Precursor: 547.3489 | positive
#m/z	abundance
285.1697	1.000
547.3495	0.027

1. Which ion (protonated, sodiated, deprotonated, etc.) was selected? [2M+Na]+
2. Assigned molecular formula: C14H22N4O
3. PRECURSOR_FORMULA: C28H44N8NaO2+
4. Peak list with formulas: 285.1697 C14H22N4NaO+
5. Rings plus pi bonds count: 6
6. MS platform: Bruker timsTOF Pro 2
7. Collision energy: 20 eV
8. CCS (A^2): 236.3
